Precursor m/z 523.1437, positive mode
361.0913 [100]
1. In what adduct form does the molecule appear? [M+H]+
2. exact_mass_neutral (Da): 522.1373
3. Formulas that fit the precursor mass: C32H19ClN6 (+0.9 ppm), C23H28Cl2N6O2S (-1.4 ppm), C24H26O13 (-1.8 ppm), C27H27N2O5PS (-2.7 ppm), C16H18F4N10O6 (+3.3 ppm); 293 CHNOPSFCl formulas within 5 ppm
4. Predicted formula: C24H26O13
5. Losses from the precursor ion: C6H10O5 (an anhydrohexose) to 361.0913
6. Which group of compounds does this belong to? Isoflavonoids
7. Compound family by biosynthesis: Shikimates and Phenylpropanoids / Isoflavonoids / Isoflavones
8. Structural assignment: COc1cc(-c2coc3cc(OC4OC(CO)C(O)C(O)C4O)c(OC)c(O)c3c2=O)cc(O)c1OC
9. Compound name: Iridin
10. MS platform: Orbitrap ID-X
11. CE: NCE 20%
